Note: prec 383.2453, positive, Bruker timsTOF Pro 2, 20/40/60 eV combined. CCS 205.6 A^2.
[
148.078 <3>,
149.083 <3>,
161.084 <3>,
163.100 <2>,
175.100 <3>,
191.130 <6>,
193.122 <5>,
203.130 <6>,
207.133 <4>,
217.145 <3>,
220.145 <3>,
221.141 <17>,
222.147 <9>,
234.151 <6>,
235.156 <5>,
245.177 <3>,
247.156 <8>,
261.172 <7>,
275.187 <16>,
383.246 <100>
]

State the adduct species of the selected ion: [M+H]+
Monoisotopic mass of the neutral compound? 382.2369
Formula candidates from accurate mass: C22H30N4O2 (+3.0 ppm), C12H34N10S2 (-7.6 ppm), C15H35FN6S2 (+8.3 ppm); 40 CHNOPSFCl formulas within 10 ppm
Neutral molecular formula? C22H30N4O2
The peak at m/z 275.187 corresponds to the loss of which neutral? C7H8O
Unsaturation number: 10
Connectivity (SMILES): C1CC(Oc2ccc(C)cc2)CCN1c1cc(N2CCCC(CO)C2)ncn1
Exam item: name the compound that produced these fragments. (1-{6-[4-(4-methylphenoxy)piperidin-1-yl]pyrimidin-4-yl}piperidin-3-yl)methanol
